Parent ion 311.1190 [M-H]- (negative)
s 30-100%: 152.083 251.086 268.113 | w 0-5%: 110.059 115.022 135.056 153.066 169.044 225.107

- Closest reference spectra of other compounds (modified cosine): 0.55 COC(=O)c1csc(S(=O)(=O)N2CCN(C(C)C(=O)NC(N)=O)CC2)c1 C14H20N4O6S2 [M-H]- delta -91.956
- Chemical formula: C13H20N4O3S
- Any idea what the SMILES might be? CCCc1cc(O)nc(SC(C(=O)NC(N)=O)C(C)C)n1
- Name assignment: {2-[(4-hydroxy-6-propylpyrimidin-2-yl)sulfanyl]-3-methylbutanoyl}urea
- MS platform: Bruker timsTOF Pro 2
- Energy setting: 20 eV
- CCS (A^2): 175.2
